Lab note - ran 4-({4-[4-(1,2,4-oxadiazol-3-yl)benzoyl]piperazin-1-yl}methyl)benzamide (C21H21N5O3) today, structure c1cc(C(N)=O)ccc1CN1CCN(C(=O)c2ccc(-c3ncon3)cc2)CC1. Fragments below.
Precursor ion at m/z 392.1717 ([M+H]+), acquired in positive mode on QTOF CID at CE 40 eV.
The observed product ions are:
pic 90.0345 / 4 (C6H4N+)
pic 106.0659 / 31 (C7H8N+)
pic 117.0454 / 4 (C7H5N2+)
pic 134.0610 / 32 (C8H8NO+)
pic 145.0403 / 6 (C8H5N2O+)
pic 173.0359 / 100 (C9H5N2O2+)
pic 174.1156 / 2 (C11H14N2+)
pic 216.0780 / 3 (C11H10N3O2+)
pic 242.0931 / 3 (C13H12N3O2+)
